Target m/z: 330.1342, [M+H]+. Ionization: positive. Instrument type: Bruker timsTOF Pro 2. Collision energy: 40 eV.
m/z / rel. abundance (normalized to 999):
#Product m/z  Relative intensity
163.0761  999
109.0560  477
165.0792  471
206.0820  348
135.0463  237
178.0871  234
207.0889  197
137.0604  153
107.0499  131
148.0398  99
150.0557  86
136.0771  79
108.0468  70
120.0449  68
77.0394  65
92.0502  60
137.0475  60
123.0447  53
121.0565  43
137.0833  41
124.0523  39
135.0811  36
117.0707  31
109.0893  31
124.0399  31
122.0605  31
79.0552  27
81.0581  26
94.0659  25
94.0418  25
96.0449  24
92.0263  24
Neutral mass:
329.1263
Formula, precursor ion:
C18H20NO5+
Assigned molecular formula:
C18H19NO5
Q: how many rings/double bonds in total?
10
Proposed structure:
COc1ccc(OCC(=O)Nc2ccc3c(c2)OCCCO3)cc1
Which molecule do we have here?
N-(3,4-dihydro-2H-1,5-benzodioxepin-7-yl)-2-(4-methoxyphenoxy)acetamide
